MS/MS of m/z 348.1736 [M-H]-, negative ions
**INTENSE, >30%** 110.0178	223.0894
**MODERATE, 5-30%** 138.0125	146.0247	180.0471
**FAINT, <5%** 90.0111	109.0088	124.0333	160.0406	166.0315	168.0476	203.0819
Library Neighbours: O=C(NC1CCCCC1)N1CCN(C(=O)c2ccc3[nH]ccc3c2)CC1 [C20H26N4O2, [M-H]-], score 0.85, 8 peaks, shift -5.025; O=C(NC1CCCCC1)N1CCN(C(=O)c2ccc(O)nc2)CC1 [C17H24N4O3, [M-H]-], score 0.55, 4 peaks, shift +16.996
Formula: C18H24FN3O3
Smiles: O=C(NC1CCCCC1)N1CCN(C(=O)c2ccc(O)cc2F)CC1
Instrument: Bruker timsTOF Pro 2
Collision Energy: 60 eV
Ccs: 197.9
